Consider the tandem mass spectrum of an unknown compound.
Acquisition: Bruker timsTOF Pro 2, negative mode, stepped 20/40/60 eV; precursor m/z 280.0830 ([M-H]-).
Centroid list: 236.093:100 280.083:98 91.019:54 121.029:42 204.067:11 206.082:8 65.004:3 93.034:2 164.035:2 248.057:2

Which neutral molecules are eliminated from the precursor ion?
CO2 (carbon dioxide) to 236.093
Elemental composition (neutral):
C13H15NO6
What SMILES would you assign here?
COCCC(NC(=O)c1ccc2c(c1)OCO2)C(=O)O
Which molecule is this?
2-[(1,3-dioxaindan-5-yl)formamido]-4-methoxybutanoic acid
